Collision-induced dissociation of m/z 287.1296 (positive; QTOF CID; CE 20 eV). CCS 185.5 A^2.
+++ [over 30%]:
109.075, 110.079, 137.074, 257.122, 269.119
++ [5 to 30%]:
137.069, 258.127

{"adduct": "[M+H]+", "formula": "C15H15FN4O", "groups": "secondary amine, nitrile, benzene ring, pyrazole, aryl fluoride", "smiles": "C1(NCc2cc(C#N)ccc2F)CCOC1c1ccn[nH]1"}
